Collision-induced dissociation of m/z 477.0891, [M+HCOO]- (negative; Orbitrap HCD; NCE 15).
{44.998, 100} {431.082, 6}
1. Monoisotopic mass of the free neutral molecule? 432.0911
2. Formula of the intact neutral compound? C21H21ClN2O4S
3. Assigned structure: COc1cc(C(=O)NCCc2csc(-c3ccc(Cl)cc3)n2)cc(OC)c1OC
